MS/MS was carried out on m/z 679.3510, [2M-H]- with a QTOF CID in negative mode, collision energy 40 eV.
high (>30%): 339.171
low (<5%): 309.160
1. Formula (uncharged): C20H24N2O3
2. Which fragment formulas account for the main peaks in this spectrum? 339.171 C20H23N2O3-; 309.160 C19H21N2O2-
3. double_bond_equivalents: 10
4. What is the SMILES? C1CC(CO)(Cc2ccccc2)CCN1C(=O)c1cc(C)cc(O)n1
